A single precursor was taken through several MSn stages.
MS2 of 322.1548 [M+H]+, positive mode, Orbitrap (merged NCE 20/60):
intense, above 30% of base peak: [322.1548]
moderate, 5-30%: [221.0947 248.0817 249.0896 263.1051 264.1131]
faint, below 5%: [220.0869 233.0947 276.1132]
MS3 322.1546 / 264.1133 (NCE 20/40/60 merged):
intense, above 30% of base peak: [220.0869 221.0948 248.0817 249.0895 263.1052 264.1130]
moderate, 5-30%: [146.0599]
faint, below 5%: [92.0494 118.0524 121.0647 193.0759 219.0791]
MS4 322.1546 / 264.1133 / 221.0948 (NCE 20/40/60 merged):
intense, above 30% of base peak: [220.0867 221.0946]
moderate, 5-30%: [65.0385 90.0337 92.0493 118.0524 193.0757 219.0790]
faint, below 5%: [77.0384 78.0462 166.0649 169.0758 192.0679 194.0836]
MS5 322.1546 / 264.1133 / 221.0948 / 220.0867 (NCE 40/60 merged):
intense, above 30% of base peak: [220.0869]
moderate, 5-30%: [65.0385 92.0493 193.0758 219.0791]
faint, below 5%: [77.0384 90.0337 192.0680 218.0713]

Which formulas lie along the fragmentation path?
C19H20N3O2+, minus C3H6O gives C16H14N3O+, minus C2H3O gives C14H11N3+, minus H gives C14H10N3+
formula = C19H19N3O2
smiles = COc1ccc(-c2cn3c4ccccc4nc3n2CCCO)cc1
